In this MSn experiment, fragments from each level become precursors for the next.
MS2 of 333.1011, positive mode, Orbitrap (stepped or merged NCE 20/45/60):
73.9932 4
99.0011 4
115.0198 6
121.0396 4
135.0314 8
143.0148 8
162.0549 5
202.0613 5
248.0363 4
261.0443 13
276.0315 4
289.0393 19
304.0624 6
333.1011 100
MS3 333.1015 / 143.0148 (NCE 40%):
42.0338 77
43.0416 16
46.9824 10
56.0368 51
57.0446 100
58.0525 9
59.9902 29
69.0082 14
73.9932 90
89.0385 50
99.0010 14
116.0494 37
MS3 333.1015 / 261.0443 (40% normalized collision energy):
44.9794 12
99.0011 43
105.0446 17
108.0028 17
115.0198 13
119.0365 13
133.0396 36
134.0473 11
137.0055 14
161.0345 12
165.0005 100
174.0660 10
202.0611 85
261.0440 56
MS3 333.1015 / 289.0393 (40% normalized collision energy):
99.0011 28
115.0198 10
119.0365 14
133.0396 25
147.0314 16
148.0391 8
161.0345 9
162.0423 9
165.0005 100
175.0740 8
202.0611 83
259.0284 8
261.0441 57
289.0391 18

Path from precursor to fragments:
C15H17N4O3S+, minus C4H8O gives C11H9N4O2S+
C15H17N4O3S+, minus C3H8 gives C12H9N4O3S+
What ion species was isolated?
[M+H]+
From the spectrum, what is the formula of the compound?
C15H16N4O3S
Structural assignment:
CCOc1cccc(-c2nn3c(=O)c(C)nnc3s2)c1OCC
